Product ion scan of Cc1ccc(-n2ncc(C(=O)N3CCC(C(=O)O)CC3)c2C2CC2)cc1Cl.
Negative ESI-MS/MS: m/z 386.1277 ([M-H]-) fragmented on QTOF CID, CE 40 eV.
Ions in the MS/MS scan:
m/z (Th):
128.0703, 140.0277, 151.0880, 176.0841, 195.0932, 201.1001, 216.1121, 231.0705, 232.0574, 251.0964, 257.0493, 342.1379, 386.1281
Relative:
52, 100, 30, 18, 13, 14, 14, 74, 20, 88, 14, 14, 13
assignment:
C6H10NO2-, -, -, -, C13H11N2-, -, -, C13H12ClN2-, -, -, C14H10ClN2O-, C19H21ClN3O-, C20H21ClN3O3-
CCS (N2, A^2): 206.2
